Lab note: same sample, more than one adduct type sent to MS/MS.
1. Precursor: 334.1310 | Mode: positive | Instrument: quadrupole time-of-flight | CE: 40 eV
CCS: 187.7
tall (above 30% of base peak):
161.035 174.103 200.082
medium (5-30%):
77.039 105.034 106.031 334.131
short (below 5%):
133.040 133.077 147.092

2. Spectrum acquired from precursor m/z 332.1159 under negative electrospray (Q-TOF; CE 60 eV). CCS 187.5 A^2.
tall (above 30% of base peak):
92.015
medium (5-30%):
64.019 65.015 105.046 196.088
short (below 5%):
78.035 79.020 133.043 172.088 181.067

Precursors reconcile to 333.1237 from 334.1310 as [M+H]+, 333.1232 from 332.1159 as [M-H]-.
FORMULA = C18H15N5O2
FRAGMENTS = from the [M+H]+ precursor, 200.082 C11H10N3O+; 174.103 C10H12N3+; 161.035 C8H5N2O2+; 105.034 C7H5O+; 77.039 C6H5+
NAME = 5-(furan-2-yl)-N-[3-(1-methyl-1H-pyrazol-5-yl)phenyl]-1H-pyrazole-3-carboxamide
SMILES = Cn1nccc1-c1cccc(NC(=O)c2cc(-c3ccco3)[nH]n2)c1
